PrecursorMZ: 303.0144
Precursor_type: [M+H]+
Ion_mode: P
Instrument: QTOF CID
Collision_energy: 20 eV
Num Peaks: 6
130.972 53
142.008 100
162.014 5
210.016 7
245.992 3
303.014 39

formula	C10H11ClN4OS2
fragments	162.014 C6H9ClNS+; 142.008 C4H4N3OS+; 130.972 C5H4ClS+
groups	urea, thiophene, aryl chloride
name	3-[(5-chlorothiophen-2-yl)methyl]-3-methyl-1-(5-methyl-1,3,4-thiadiazol-2-yl)urea
smiles	Cc1nnc(NC(=O)N(C)Cc2ccc(Cl)s2)s1
